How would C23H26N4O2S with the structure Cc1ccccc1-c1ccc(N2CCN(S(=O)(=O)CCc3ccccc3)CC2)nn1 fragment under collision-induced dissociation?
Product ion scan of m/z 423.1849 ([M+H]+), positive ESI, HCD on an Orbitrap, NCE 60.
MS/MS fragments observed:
# Ion m/z	Abund	annotation
143.0719	47
159.0675	337
174.0911	420
205.0760	1000	C14H9N2+
206.0837	137	C14H10N2+
207.0910	67
233.0708	71
250.0981	159
